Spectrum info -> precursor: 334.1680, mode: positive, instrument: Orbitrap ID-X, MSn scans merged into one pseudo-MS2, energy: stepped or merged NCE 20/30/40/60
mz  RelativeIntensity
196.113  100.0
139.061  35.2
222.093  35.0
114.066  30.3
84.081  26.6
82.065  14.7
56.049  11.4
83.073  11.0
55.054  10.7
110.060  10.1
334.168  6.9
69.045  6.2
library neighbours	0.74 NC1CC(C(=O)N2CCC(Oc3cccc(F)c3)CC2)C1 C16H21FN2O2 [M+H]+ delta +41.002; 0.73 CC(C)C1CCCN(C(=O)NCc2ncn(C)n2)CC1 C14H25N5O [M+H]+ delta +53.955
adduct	[M+H]+
formula	C16H20FN5O2
smiles	N(Cc1ncn(C)n1)C(=O)N1CCCC1COc1ccc(F)cc1
